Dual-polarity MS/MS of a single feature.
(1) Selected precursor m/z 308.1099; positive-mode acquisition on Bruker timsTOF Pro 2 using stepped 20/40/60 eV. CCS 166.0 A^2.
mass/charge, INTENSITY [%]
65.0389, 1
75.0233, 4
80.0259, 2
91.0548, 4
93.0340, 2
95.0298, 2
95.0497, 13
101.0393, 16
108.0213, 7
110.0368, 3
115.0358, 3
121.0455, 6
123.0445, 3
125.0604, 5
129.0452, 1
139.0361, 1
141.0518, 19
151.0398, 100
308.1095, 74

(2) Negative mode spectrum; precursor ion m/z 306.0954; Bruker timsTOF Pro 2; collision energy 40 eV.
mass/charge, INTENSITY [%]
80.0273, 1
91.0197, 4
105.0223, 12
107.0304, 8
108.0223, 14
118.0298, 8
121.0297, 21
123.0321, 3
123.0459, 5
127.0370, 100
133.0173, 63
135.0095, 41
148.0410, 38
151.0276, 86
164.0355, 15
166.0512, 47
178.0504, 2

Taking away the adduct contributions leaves 307.1026 from 308.1099 as [M+H]+; 307.1027 from 306.0954 as [M-H]-.
What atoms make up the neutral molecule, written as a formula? C16H15F2NO3
Fragmentation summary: from the [M-H]- precursor, 166.0512 C8H8NO3-, 151.0276 C7H5NO3-, 135.0095 C7H3O3-, 133.0173 C7H3NO2-, 127.0370 C7H5F2-
Compound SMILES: COc1ccc(C(=O)NCCc2cccc(F)c2F)c(O)c1
